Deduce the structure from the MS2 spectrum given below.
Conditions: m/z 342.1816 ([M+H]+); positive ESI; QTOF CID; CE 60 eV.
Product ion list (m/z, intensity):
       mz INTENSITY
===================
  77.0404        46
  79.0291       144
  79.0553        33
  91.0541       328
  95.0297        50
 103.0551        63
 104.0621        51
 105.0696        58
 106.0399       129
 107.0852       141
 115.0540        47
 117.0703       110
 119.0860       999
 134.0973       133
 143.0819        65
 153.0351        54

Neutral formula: C19H23N3O3. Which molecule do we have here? 5-{[(2,6-dimethylphenyl)methyl](2-methylpropyl)carbamoyl}pyrazine-2-carboxylic acid. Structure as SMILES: Cc1cccc(C)c1CN(CC(C)C)C(=O)c1cnc(C(=O)O)cn1.
